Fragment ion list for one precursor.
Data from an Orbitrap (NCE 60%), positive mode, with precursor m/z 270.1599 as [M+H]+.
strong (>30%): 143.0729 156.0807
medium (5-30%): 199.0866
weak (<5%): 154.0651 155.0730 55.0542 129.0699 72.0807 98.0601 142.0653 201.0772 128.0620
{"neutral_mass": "269.1528", "precursor_ion": "C16H20N3O+", "fragments": "199.0866 C12H11N2O+; 156.0807 C11H10N+; 155.0730 C11H9N+; 154.0651 C11H8N+; 143.0729 C10H9N+", "neutral_losses": "C4H9N (pyrrolidine) to 199.0866", "formula": "C16H19N3O", "rdbe": "9", "groups": "urea, benzene ring, pyridine, pyrrolidine", "smiles": "O=C(NCCc1ccc2ncccc2c1)N1CCCC1"}
